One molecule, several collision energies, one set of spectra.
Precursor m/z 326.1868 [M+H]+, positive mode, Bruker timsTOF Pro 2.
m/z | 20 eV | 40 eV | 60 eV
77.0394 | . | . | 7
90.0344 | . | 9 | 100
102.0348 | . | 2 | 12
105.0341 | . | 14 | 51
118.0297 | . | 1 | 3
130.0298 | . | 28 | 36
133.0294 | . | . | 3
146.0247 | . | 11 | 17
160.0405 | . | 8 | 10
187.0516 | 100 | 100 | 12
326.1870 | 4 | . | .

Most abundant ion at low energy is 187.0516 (C10H7N2O2+); at high energy it is 90.0344 (C6H4N+).
Question: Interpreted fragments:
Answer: 187.0516 C10H7N2O2+; 130.0298 C8H4NO+; 105.0341 C7H5O+; 102.0348 C7H4N+; 90.0344 C6H4N+
Question: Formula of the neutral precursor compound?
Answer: C19H23N3O2
Question: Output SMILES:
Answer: Cc1nnc(-c2ccccc2C(=O)NC2CC2C2CCCCC2)o1
